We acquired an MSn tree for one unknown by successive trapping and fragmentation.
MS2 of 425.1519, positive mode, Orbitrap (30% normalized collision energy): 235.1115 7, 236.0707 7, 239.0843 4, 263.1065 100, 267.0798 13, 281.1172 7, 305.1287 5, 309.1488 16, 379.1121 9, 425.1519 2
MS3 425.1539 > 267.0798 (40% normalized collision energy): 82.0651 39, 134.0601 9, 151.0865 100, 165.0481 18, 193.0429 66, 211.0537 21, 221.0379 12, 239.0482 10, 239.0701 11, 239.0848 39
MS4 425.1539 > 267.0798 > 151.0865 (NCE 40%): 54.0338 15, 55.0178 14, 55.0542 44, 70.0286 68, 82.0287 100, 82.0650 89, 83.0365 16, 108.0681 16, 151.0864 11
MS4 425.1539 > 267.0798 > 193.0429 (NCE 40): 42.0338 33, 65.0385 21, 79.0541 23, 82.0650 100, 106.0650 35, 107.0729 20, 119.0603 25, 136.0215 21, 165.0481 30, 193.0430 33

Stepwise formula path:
C23H25N2O4S+ -(C11H10O)-> C12H15N2O3S+ -(C4H4O2S)-> C8H11N2O+
C23H25N2O4S+ -(C11H10O)-> C12H15N2O3S+ -(C3H6O2)-> C9H9N2OS+
Ion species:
[M+H]+
What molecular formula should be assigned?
C23H24N2O4S
Chemical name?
ETHYL 5-(2-METHOXYNAPHTHALEN-1-YL)-3-OXO-7-PROPYL-2H,3H,5H-[1,3]THIAZOLO[3,2-A]PYRIMIDINE-6-CARBOXYLATE
Annotated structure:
CCCC1=C(C(=O)OCC)C(c2c(OC)ccc3ccccc23)N2C(=O)CSC2=N1
